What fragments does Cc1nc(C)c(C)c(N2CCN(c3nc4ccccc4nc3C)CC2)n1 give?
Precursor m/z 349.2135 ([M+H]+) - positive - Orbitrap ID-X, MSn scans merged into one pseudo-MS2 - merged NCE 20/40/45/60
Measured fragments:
42.0338 78 C2H4N+
53.0385 51 C4H5+
67.0415 36 C4H5N+
80.0493 83
82.0650 70
121.0759 30 C7H9N2+
123.0915 54 C7H11N2+
130.0398 60
137.1072 104
143.0602 101 C9H7N2+
164.1181 969 C9H14N3+
169.0760 33 C11H9N2+
184.0869 31 C11H10N3+
186.1024 236 C11H12N3+
212.1182 631 C13H14N3+
349.2131 999 C20H25N6+
